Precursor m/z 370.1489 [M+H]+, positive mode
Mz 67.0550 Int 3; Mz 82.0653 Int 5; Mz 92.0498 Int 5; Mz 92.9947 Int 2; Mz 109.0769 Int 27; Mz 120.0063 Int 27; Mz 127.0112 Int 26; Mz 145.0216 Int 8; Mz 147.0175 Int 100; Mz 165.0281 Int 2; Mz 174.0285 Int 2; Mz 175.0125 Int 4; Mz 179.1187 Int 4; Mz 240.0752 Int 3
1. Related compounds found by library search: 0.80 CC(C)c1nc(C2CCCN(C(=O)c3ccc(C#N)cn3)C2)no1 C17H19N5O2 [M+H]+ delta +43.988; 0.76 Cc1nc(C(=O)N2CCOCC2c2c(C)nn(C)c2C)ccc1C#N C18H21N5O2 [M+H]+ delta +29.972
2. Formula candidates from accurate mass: C16H18F3N5O2 (+1.0 ppm), C20H26Cl2FN (-2.7 ppm), C15H22F3NO6 (+4.6 ppm), C10H23ClF3N5O4 (+6.9 ppm), C14H20FN7O2S (+8.9 ppm); 76 CHNOPSFCl formulas within 10 ppm
3. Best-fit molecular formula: C16H18F3N5O2
4. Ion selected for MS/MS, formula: C16H19F3N5O2+
5. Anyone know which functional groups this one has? amide, trifluoromethyl
6. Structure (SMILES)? CC(C)c1nc(C2(NC(=O)c3cncc(C(F)(F)F)n3)CCCC2)no1
7. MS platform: Bruker timsTOF Pro 2
8. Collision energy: 60 eV
9. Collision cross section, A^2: 183.1
